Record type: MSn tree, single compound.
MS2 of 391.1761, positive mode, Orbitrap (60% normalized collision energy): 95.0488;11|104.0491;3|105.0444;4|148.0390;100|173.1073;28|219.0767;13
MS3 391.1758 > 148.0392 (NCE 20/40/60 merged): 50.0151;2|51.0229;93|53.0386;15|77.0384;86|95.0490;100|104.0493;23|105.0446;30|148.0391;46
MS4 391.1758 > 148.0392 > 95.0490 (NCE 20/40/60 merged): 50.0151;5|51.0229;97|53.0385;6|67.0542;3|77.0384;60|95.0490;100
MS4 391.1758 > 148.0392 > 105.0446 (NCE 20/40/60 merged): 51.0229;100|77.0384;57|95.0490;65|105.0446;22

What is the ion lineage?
C22H23N4O3+ -(C14H17N3O)-> C8H6NO2+
PRECURSOR_TYPE: [M+H]+. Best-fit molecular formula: C22H22N4O3. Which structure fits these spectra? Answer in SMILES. c12ccccc1n(CC(=O)NCCn1nc(C)c(-c3ccccc3)c1C)c(=O)o2.
